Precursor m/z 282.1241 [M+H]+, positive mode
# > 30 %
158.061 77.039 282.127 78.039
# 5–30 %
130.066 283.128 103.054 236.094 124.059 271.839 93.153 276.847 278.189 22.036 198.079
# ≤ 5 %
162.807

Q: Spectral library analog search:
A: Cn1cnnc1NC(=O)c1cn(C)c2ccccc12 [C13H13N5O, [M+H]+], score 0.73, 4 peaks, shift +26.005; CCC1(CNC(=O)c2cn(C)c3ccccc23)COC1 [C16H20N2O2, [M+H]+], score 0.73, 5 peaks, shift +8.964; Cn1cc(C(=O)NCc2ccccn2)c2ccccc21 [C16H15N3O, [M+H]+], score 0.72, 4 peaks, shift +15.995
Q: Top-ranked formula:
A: C16H15N3O2
Q: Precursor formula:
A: C16H16N3O2+
Q: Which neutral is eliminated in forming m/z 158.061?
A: C6H8N2O
Q: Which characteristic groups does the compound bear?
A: alcohol, pyridine, furan
Q: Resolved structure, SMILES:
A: OCc1ccncc1NCc1ccc(-c2cccnc2)o1
Q: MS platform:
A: Bruker timsTOF Pro 2
Q: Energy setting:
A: stepped 20/40/60 eV
Q: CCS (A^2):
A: 186.7
